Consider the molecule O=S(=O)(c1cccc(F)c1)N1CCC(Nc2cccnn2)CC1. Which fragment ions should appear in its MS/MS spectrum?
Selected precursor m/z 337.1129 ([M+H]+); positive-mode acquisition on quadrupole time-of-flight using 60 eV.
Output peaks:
MZ = 74.016,75.023,82.066,95.030,96.056,123.036,158.992
I = 5,8,3,100,11,3,4
